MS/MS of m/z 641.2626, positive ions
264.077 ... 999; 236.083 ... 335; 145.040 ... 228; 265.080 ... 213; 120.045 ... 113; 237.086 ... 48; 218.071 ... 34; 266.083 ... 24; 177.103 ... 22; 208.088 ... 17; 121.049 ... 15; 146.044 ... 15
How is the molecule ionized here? [2M+H]+
What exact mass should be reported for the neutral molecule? 320.1273
Which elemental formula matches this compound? C18H16N4O2
Functional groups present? amide; benzene ring; pyrazole
Name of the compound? N-[3-(cyclopropylcarbamoyl)phenyl]-1H-indazole-3-carboxamide
What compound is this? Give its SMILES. C1CC1NC(=O)c1cccc(NC(=O)c2n[nH]c3ccccc23)c1
Instrument: Bruker timsTOF Pro 2
Collision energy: 60 eV
Collision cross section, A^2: 247.8
